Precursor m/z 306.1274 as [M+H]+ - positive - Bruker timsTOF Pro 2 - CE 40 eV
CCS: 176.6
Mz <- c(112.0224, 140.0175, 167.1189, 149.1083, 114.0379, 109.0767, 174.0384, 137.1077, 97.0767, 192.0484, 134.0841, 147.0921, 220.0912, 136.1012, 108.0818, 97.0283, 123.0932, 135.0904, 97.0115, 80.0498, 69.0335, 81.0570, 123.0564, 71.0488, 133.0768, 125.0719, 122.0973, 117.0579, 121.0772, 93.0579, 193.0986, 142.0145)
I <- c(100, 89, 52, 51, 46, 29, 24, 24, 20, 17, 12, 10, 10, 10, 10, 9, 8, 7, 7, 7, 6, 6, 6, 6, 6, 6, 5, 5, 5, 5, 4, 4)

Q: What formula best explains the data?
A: C15H19N3O2S
Q: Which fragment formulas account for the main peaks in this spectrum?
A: 167.1189 C9H15N2O+; 140.0175 C6H6NOS+; 112.0224 C5H6NS+
Q: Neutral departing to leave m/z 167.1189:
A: C6H5NOS
Q: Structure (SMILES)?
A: Cc1cscc1NC(=O)C1CCOC1c1cnn(C)c1C
